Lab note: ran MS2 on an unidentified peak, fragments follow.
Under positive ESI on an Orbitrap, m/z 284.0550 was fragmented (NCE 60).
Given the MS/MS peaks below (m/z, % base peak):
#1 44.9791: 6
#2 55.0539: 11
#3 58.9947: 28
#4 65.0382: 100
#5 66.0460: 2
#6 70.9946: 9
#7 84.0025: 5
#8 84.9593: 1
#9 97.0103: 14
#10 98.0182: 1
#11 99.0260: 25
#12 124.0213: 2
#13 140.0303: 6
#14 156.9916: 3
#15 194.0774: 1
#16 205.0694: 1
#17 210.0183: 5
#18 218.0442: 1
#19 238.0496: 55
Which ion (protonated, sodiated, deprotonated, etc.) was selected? [M+H]+
So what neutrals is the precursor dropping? CH2O2 (formic acid (or H2O + CO)) to 238.0496
What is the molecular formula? C13H11F2NO2S
Substructures: carboxylic acid; benzene ring; thiazole; aryl fluoride
Structure, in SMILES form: CC(C)(C(=O)O)c1csc(-c2c(F)cccc2F)n1
